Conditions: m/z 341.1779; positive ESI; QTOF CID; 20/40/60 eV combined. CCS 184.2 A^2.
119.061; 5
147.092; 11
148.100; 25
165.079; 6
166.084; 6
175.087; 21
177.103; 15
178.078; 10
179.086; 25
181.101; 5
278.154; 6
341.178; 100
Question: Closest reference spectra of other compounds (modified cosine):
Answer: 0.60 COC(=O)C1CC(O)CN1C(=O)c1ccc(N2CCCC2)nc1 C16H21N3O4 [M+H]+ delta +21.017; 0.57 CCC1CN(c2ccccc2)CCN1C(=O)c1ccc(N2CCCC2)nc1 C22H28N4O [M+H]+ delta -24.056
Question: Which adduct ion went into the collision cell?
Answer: [M+H]+
Question: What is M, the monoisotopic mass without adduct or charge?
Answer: 340.1699
Question: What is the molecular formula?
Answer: C19H21FN4O
Question: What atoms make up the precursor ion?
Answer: C19H22FN4O+
Question: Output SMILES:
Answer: CN1CCN(C(=O)c2ccc(N3CCCC3)nc2)c2cc(F)ccc21
